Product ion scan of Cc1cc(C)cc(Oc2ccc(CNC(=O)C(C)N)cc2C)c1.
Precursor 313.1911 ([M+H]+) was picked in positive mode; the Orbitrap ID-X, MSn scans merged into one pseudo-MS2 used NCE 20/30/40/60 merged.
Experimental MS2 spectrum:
Intense (over 30%) | 79.0542, 105.0699, 225.1276
Moderate (5 to 30%) | 51.0230, 95.0492, 103.0543, 123.0805, 142.0778, 152.0620, 165.0700, 167.0856, 182.1092, 197.1326, 240.0431
Faint (up to 5%) | 77.0386
